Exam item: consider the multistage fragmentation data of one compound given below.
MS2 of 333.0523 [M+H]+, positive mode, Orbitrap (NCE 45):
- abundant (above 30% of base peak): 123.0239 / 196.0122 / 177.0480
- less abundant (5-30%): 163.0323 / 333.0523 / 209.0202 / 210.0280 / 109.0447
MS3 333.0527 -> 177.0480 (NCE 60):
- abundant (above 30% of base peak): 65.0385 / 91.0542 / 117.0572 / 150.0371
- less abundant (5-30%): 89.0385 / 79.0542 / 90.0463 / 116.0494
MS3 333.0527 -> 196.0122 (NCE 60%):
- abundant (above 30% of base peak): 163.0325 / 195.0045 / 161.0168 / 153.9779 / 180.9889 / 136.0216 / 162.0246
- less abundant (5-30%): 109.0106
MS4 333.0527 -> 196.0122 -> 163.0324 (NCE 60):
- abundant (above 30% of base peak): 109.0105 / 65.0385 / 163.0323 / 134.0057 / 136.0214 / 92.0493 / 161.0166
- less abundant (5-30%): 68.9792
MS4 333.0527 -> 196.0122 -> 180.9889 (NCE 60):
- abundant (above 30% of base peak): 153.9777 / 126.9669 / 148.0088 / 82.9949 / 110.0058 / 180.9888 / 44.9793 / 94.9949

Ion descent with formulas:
C16H14FN2OS2+ -(C8H6FO)-> C8H8N2S2+ -(HS)-> C8H7N2S+
C16H14FN2OS2+ -(C8H6FO)-> C8H8N2S2+ -(CH3)-> C7H5N2S2+
Question: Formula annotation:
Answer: C16H13FN2OS2
Question: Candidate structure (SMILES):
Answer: C(=O)(CSc1ncnc2sc(C)c(C)c12)c1ccccc1F
